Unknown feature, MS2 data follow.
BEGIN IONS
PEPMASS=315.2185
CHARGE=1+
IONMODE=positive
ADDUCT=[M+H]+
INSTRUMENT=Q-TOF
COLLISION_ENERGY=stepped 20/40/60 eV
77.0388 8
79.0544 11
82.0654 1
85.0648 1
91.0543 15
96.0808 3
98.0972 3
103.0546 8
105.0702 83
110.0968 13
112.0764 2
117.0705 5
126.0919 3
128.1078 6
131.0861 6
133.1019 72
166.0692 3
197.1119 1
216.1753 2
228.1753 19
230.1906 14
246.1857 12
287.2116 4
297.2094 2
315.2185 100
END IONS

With [M+H]+ as the ion type, we get M = 315.2185 - 1.0073 = 314.2112.
13 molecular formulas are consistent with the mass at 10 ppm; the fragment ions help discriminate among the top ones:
C18H26N4O +1.8 ppm, 99%
C15H27FN4O2 -1.8 ppm, 90%
C11H23FN10 +6.7 ppm, 94%
C11H23FN10 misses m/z 128.1078; C18H26N4O gets it as C7H14NO+.
Most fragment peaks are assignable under C18H26N4O, so it is kept (+1.8 ppm, RDBE 8).
Candidate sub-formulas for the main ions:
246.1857 C16H24NO+, loss of C2H3N3
230.1906 C16H24N+, loss of C2H3N3O
228.1753 C16H22N+, loss of C2H5N3O
133.1019 C10H13+, loss of C8H14N4O
110.0968 C7H12N+, loss of C11H15N3O
105.0702 C8H9+, loss of C10H18N4O
103.0546 C8H7+, loss of C10H20N4O
91.0543 C7H7+, loss of C11H20N4O; benzyl/tropylium
79.0544 C6H7+, loss of C12H20N4O
Output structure CCc1ccccc1CCN1CCCC(O)(Cn2ccnn2)C1, formula C18H26N4O.
